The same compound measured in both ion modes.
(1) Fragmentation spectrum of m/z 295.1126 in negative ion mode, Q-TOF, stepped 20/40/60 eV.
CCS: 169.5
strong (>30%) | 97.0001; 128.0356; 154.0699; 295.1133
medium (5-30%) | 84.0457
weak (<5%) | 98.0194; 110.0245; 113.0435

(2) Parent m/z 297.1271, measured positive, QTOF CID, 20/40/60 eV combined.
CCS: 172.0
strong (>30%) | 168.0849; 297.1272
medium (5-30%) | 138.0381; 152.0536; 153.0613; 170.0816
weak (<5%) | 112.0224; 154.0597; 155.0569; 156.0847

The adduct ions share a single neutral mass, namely 296.1199 from 295.1126 as [M-H]-; 296.1198 from 297.1271 as [M+H]+.
1. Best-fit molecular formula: C14H20N2O3S
2. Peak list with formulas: from the [M-H]- precursor, 154.0699 C8H12NS-, 128.0356 C5H6NO3-, 97.0001 C4H3NS-, 84.0457 C4H6NO-
3. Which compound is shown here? 2-{[2-(4-tert-butyl-1,3-thiazol-2-yl)ethyl]carbamoyl}cyclopropane-1-carboxylic acid
4. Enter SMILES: CC(C)(C)c1csc(CCNC(=O)C2CC2C(=O)O)n1
